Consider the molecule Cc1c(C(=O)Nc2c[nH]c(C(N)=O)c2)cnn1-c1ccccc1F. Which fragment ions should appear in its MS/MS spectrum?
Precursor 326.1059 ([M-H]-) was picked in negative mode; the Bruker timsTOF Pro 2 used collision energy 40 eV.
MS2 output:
107.025 20 C5H3N2O-
110.041 48
124.052 5 C5H6N3O-
150.030 8 C6H4N3O2-
154.053 3
155.061 100 C10H7N2-
172.051 10 C9H6N3O-
175.068 20 C10H8FN2-
